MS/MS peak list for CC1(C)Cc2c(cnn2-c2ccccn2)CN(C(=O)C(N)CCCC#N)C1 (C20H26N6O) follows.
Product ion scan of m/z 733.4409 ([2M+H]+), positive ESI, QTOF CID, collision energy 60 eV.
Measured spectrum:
Abundant, >30% | 367.2234 [C20H27N6O+], 243.1603 [C14H19N4+], 172.0888 [C10H10N3+]
Less abundant, 5-30% | 226.1351 [C14H16N3+], 97.0769 [C5H9N2+]
Low abundance, <5% | 258.1366 [C13H16N5O+], 231.1595 [C13H19N4+], 228.1487 [C14H18N3+]
Collision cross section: 267.3
